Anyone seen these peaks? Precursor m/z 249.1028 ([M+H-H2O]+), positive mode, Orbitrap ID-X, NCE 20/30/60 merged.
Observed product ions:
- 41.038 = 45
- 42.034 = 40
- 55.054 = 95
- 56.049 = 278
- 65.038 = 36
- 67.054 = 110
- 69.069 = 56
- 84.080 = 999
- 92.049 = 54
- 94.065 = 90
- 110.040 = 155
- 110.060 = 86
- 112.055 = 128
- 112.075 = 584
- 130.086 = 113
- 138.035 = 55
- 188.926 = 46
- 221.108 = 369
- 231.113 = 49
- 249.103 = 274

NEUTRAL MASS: 266.1067
PRECURSOR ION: C13H14FN2O2+
FRAGMENTS: 221.108 C12H14FN2O+; 112.075 C6H10NO+; 84.080 C5H10N+
NEUTRAL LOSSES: CO (carbon monoxide) to 221.108
DIAGNOSTIC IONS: 84.080 = tetrahydropyridinium (piperidine type)
FORMULA: C13H15FN2O3
RDBE: 7
GROUPS: carboxylic acid, urea, benzene ring, piperidine, aryl fluoride
SMILES: O=C(O)C1CCCN(C(=O)Nc2ccccc2F)C1
